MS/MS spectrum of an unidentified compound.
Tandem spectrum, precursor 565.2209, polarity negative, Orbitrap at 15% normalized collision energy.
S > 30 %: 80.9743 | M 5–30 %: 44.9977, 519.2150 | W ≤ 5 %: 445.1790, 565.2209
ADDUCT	[M+HCOO]-
NEUTRAL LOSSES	CH2O2 (formic acid from the adduct) to 519.2150
FORMULA	C28H37ClO7
NAME	Beclomethasone dipropionate
SMILES	C12(Cl)C(O)CC3(C)C(CC(C)C3(OC(=O)CC)C(=O)COC(=O)CC)C1CCC1=CC(=O)C=CC12C
